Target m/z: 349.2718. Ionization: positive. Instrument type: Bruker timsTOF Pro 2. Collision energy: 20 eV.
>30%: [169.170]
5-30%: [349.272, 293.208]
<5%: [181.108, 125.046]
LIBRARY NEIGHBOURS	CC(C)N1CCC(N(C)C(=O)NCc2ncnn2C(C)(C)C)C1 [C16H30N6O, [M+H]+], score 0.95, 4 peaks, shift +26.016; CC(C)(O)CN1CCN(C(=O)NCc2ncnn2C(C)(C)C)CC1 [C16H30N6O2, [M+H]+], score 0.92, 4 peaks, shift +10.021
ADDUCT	[M+H]+
FORMULA	C18H32N6O
RDBE	6
SMILES	CC(C)(C)n1ncnc1CNC(=O)N1CCCN(C2CCCC2)CC1
